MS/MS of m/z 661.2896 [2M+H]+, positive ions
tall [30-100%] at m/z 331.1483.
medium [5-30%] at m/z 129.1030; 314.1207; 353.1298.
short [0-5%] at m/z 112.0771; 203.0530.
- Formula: C18H22N2O2S
- Peak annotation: 314.1207 C18H20NO2S+, 129.1030 C6H13N2O+, 112.0771 C6H10NO+
- Predicted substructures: amide, benzene ring, piperidine, thiophene
- What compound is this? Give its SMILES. NC(=O)C1CCCN(C(=O)CCCc2csc3ccccc23)C1
- Instrument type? Bruker timsTOF Pro 2
- CE: 40 eV
- Collision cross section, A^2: 242.7
